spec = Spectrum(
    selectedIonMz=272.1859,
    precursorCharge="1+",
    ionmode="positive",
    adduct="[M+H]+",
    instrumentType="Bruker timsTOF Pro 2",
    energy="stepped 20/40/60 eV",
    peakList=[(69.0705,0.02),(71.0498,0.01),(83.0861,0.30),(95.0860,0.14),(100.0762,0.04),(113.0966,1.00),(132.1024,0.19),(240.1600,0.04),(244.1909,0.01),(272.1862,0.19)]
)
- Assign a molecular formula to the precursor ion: C14H26NO4+
- Determine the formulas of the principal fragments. 240.1600 C13H22NO3+, 132.1024 C6H14NO2+, 113.0966 C7H13O+, 100.0762 C5H10NO+, 95.0860 C7H11+, 83.0861 C6H11+
- NEUTRAL_LOSSES: CH4O (methanol) to 240.1600
- What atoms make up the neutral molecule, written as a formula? C14H25NO4
- Index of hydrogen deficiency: 3
- Inferred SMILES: COCC1COCCN1C(=O)C1OCCC1C(C)C
